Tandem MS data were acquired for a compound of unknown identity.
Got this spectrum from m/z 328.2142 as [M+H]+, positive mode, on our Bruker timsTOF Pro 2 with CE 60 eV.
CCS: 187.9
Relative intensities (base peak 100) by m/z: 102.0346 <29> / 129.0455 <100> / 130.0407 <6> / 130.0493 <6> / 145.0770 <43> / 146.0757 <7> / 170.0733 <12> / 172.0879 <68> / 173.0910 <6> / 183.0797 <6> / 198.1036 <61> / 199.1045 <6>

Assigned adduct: [M+H]+. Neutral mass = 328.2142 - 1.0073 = 327.2069 Da.
At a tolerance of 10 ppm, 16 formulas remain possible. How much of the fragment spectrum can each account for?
C15H26FN5O2 -0.4 ppm, 9%
C18H25N5O +3.1 ppm, 93%
C10H29N7O3S +5.1 ppm, 21%
Fragment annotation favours C18H25N5O, with a +3.1 ppm error and RDBE of 9.
Identify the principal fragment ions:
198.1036 C12H12N3+, loss of C6H14N2O
172.0879 C10H10N3+, loss of C8H16N2O
170.0733 C10H8N3+, loss of C8H18N2O
129.0455 C8H5N2+, loss of C10H21N3O
Substructure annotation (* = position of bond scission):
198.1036 *CCN(CC*)c1cnc2ccccc2n1
129.0455 *c1cnc2ccccc2n1
Output: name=N-(butan-2-yl)-2-[4-(quinoxalin-2-yl)piperazin-1-yl]acetamide; formula=C18H25N5O; smiles=CCC(C)NC(=O)CN1CCN(c2cnc3ccccc3n2)CC1
